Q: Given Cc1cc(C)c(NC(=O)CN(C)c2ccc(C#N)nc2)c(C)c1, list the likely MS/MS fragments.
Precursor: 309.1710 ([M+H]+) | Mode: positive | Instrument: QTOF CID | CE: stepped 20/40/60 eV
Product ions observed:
M/Z	92.0507	103.0304	104.0379	105.0453	117.0454	118.0405	118.0548	119.0613	121.0896	130.0406	131.0481	132.0563	134.0974	136.1127	145.0401	146.0723	159.0435	174.0671	309.1713
I	3	4	7	5	2	3	6	10	3	3	3	18	3	7	2	92	3	33	100
annotation	C6H6N+	C6H3N2+	C6H4N2+	C6H5N2+	C7H5N2+	C6H4N3+	C7H6N2+	C7H7N2+	C8H11N+	C7H4N3+	C9H7O+	C7H6N3+	C9H12N+	C9H14N+	C8H5N2O+	C8H8N3+	C8H5N3O+	C9H8N3O+	C18H21N4O+
CCS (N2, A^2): 182.3
